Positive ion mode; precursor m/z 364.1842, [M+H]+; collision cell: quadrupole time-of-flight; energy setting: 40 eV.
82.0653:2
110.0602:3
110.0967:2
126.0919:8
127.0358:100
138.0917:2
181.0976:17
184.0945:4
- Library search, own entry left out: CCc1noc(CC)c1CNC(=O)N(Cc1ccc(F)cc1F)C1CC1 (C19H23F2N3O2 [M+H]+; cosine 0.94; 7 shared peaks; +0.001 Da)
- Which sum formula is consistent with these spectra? C19H23F2N3O2
- Major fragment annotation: 181.0976 C9H13N2O2+; 127.0358 C7H5F2+; 126.0919 C7H12NO+
- Top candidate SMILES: CCc1noc(CC)c1CNC(=O)N(Cc1c(F)cccc1F)C1CC1
